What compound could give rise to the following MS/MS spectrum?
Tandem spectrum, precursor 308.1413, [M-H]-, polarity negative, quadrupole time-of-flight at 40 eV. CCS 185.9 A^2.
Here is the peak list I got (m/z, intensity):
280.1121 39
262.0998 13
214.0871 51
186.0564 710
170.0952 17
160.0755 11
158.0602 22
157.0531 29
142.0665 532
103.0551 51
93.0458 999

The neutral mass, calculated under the [M-H]- assumption, is 308.1413 + 1.0073 = 309.1486 Da.
26 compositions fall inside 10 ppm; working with C18H19N3O2 (+2.7 ppm; RDBE 11).
Product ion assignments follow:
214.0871 C13H12NO2-, loss of C5H6N2
186.0564 C11H8NO2-, loss of C7H10N2
142.0665 C10H8N-, loss of C8H10N2O2
103.0551 C8H7-, loss of C10H11N3O2
93.0458 C5H5N2-, loss of C13H13NO2
For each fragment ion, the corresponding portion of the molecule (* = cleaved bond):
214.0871 *C(=O)CNC(=O)c1ccc(C2CCC2)cc1
93.0458 *Nc1cccnc1
Output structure O=C(CNC(=O)c1ccc(C2CCC2)cc1)Nc1cccnc1, formula C18H19N3O2.
